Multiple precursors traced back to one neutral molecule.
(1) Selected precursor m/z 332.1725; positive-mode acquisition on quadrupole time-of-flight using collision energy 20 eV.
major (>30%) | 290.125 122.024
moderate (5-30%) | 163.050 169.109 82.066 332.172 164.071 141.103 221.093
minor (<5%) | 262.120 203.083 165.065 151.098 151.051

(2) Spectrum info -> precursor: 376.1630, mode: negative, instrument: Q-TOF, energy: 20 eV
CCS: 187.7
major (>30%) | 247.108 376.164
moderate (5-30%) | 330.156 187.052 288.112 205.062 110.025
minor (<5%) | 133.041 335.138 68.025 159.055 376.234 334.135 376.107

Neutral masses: 331.1652 from 332.1725 as [M+H]+, 331.1648 from 376.1630 as [M+HCOO]-.
Q: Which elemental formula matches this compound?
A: C16H21N5O3
Q: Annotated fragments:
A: from the [M+HCOO]- precursor, 330.156 C16H20N5O3-; 288.112 C13H14N5O3-; 247.108 C13H15N2O3-; 205.062 C10H9N2O3-; 187.052 C10H7N2O2-
Q: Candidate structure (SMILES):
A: CC(C)Oc1ncccc1C(=O)N1CCC(O)(Cn2ccnn2)C1
